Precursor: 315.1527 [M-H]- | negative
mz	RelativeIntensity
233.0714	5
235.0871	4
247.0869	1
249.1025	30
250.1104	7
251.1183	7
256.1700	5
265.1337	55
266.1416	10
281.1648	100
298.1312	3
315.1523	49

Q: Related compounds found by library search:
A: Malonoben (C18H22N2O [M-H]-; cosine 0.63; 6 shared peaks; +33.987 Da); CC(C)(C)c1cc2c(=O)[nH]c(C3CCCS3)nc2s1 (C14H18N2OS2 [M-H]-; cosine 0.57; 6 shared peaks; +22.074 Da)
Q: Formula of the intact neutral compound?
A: C18H24N2OS
Q: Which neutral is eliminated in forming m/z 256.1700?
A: CHNS
Q: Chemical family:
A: Benzenoids > Benzene and substituted derivatives > Phenylpropanes
Q: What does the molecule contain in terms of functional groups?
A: phenol, nitrile, benzene ring
Q: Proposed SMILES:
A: CC(C)(C)c1cc(C=C(C#N)C(N)=S)cc(C(C)(C)C)c1O
Q: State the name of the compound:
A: Tyrphostin AG 879
Q: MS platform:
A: Orbitrap ID-X, MSn scans merged into one pseudo-MS2
Q: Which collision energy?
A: stepped or merged NCE 20/40/45/60
